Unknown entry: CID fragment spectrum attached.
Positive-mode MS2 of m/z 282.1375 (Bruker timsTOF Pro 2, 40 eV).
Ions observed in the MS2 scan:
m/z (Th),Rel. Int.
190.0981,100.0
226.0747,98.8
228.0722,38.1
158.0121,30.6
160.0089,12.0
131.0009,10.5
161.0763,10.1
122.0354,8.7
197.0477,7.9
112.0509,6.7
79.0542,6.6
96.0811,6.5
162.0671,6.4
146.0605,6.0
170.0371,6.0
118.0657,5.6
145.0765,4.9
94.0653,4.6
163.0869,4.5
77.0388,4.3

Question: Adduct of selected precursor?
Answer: [M+H]+
Question: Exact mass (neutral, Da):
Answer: 281.1295
Question: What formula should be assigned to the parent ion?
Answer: C14H21ClN3O+
Question: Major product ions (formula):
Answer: 226.0747 C10H13ClN3O+, 190.0981 C10H12N3O+, 158.0121 C5H5ClN3O+
Question: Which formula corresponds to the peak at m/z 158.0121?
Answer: C5H5ClN3O+
Question: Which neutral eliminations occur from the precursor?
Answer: C4H8 (butene) to 226.0747
Question: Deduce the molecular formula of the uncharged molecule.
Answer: C14H20ClN3O
Question: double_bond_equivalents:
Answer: 6
Question: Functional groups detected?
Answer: aniline nitrogen; aryl chloride
Question: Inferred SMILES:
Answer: C=C1CCN(c2cnn(C(C)(C)C)c(=O)c2Cl)CC1
